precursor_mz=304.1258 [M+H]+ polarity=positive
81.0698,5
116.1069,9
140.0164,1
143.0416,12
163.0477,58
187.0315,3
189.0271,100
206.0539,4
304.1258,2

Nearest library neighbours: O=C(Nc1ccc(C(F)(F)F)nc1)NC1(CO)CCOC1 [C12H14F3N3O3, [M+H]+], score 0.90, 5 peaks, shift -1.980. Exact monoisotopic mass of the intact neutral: 303.1195. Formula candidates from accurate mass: C9H23FN3O3PS (+1.1 ppm), C18H19ClFN (-1.6 ppm), C13H16F3N3O2 (-3.1 ppm), C12H22N3O2PS (+4.9 ppm); 18 CHNOPSFCl formulas within 5 ppm. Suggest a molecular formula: C13H16F3N3O2. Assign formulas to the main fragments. 189.0271 C7H4F3N2O+; 163.0477 C6H6F3N2+; 143.0416 C6H5F2N2+; 116.1069 C6H14NO+; 81.0698 C6H9+. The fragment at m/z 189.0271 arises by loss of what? C6H13NO. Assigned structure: O=C(Nc1ccc(C(F)(F)F)nc1)NC1(CO)CCCC1. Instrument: Orbitrap ID-X. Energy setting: NCE 30%.
